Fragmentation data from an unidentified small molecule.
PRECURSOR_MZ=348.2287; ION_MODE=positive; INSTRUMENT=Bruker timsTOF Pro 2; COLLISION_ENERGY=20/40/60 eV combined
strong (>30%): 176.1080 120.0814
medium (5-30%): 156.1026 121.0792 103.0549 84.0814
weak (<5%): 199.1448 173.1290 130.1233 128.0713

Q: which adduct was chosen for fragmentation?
[M+H]+
Q: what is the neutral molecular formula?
C19H29N3O3
Functional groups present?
amide, urea, benzene ring, piperidine
Best-matching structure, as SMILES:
CCOC1CCN(C(=O)NC(C)c2ccc(NC(=O)CC)cc2)CC1
